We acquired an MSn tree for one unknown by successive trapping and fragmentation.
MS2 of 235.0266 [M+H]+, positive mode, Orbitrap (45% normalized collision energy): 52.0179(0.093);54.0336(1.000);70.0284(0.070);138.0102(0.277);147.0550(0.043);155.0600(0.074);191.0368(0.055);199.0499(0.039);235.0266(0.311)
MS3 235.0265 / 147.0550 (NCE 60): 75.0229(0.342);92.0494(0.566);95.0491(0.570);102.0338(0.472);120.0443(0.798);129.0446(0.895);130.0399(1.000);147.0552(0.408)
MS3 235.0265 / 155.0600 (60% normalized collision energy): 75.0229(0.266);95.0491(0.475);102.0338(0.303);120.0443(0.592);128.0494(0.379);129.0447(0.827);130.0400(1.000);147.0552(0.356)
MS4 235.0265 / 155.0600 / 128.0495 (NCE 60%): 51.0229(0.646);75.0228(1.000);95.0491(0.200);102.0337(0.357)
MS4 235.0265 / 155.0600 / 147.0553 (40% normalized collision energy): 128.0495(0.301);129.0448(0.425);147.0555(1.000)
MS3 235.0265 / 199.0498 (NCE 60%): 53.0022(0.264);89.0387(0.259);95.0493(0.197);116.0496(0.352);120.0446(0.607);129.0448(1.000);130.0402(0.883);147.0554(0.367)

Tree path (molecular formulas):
C11H8ClN2O2+, minus CHClO2 gives C10H7N2+, minus CHN gives C9H6N+
C11H8ClN2O2+, minus ClH gives C11H7N2O2+
Deduce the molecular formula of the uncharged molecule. C11H7ClN2O2. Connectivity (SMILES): O=C(O)c1cnc(-c2ccccc2Cl)nc1. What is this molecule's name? 2-(2-CHLOROPHENYL)PYRIMIDINE-5-CARBOXYLIC ACID.
